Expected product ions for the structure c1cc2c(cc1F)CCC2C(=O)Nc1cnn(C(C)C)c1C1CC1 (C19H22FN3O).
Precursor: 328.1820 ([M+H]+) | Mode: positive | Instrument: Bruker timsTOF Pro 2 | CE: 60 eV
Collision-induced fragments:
strong (>30%): 135.0608 115.0545
medium (5-30%): 133.0453 109.0452
weak (<5%): 80.0501 96.0561
Collision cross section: 180.3
